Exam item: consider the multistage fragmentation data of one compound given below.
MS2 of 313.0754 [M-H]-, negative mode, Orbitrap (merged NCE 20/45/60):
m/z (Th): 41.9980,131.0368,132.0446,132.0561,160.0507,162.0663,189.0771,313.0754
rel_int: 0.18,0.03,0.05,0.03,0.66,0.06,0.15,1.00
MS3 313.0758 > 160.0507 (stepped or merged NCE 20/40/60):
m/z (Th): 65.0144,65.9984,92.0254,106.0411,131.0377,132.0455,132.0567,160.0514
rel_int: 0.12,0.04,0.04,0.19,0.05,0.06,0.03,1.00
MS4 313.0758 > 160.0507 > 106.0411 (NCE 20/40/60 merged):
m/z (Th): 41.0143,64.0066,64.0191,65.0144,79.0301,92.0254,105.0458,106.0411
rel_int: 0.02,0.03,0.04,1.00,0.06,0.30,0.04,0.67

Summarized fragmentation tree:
C15H13N4O2S- -(C7H7NOS)-> C8H6N3O- -(C3H2O)-> C5H4N3-
- Which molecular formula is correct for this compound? C15H14N4O2S
- Name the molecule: 7-[2-(2-thienyl)acetyl]-5,6,7,8-tetrahydropyrazolo[1,5-a]pyrido[4,3-d]pyrimidin-9(1H)-one
- Translate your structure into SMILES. O=C(Cc1cccs1)N1CCc2nc3cc[nH]n3c(=O)c2C1
